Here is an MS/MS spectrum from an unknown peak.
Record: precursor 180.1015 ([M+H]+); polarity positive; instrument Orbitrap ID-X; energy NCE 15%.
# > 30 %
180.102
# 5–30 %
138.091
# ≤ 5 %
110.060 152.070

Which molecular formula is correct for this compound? C10H13NO2. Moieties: amide; benzene ring. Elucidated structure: CCOc1ccc(NC(C)=O)cc1. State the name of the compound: phenacetin.
